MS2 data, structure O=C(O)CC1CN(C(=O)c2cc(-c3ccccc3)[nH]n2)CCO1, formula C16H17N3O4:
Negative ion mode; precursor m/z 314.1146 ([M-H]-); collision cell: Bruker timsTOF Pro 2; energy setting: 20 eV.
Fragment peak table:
m/z:
86.024 143.061 169.077 183.094 187.051 212.082 226.098 230.093 252.114 254.093 270.125 314.114
Abund:
3.1 45.4 5.1 3.0 81.3 8.8 19.9 5.4 28.6 31.7 100.0 57.9
Collision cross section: 187.5
